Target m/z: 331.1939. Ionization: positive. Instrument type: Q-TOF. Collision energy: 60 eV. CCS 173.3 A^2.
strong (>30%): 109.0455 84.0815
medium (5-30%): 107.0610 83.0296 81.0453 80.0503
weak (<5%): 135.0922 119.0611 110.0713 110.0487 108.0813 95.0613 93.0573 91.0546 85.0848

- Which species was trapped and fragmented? [M+H]+
- Neutral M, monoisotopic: 330.1856
- Formula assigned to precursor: C18H24FN4O+
- Major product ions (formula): 109.0455 C7H6F+; 84.0815 C5H10N+; 81.0453 C4H5N2+
- Identify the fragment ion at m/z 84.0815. C5H10N+
- Anyone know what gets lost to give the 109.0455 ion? C11H18N4O
- Which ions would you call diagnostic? 109.0455 = fluorobenzyl; 84.0815 = tetrahydropyridinium (piperidine type)
- Elemental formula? C18H23FN4O
- rdbe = 9
- Functional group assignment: urea, benzene ring, piperidine, pyrazole, aryl fluoride
- Report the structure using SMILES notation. CC(Cc1ccccc1F)NC(=O)N1CCCCC1c1cn[nH]c1
